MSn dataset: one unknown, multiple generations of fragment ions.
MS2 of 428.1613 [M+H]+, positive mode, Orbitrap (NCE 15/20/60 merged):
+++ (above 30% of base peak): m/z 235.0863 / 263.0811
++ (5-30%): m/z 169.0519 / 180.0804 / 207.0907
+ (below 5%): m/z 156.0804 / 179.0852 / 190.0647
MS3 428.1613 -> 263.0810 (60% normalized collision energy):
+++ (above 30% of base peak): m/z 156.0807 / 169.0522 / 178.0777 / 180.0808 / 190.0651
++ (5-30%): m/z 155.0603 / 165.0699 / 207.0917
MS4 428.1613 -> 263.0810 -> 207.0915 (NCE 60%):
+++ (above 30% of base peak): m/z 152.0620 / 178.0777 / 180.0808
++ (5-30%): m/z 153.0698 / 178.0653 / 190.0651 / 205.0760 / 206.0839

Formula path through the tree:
C25H22N3O4+ -(C9H11NO2)-> C16H11N2O2+ -(C2O2)-> C14H11N2+
Q: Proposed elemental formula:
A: C25H21N3O4
Q: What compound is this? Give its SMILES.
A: O=C(Cn1nc(-c2ccc3ccccc3c2)ccc1=O)NC(Cc1ccccc1)C(=O)O
